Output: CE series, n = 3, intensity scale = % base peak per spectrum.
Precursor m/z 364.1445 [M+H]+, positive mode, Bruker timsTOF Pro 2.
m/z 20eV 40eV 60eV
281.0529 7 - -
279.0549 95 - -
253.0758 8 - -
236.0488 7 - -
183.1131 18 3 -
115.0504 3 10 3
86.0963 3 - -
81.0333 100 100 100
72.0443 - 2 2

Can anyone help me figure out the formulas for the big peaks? 279.0549 C11H11N4O3S+, 183.1131 C9H15N2O2+, 115.0504 C4H7N2O2+, 81.0333 C5H5O+
Formula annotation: C16H21N5O3S
Substance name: 1-cyclopentyl-3-[2-({4-[(furan-2-yl)methyl]-4H-1,2,4-triazol-3-yl}sulfanyl)propanoyl]urea
Give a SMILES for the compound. CC(Sc1nncn1Cc1ccco1)C(=O)NC(=O)NC1CCCC1
